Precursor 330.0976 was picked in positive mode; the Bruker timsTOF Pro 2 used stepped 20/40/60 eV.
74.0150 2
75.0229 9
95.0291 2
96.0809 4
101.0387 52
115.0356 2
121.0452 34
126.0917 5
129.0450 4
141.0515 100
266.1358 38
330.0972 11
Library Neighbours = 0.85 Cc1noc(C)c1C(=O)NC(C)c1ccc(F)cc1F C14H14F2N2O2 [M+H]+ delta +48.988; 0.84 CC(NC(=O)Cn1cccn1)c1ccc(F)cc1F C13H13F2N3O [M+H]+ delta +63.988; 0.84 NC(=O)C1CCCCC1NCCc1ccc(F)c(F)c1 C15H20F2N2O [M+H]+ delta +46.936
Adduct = [M+H-H2O]+
Neutral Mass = 347.1003
Candidate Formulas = C14H17F3N3O2P (-0.5 ppm), C15H19F2NO4S (+1.7 ppm), C13H21F4NOS2 (+2.4 ppm), C15H14FN5O4 (-6.0 ppm), C11H21ClF2N3O3P (+9.1 ppm); 80 CHNOPSFCl formulas within 10 ppm
Formula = C15H19F2NO4S
Fragments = 141.0515 C8H7F2+; 126.0917 C7H12NO+; 121.0452 C8H6F+; 101.0387 C8H5+; 75.0229 C6H3+
Smiles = O=C(O)CC1CCCN(S(=O)(=O)CCc2c(F)cccc2F)C1
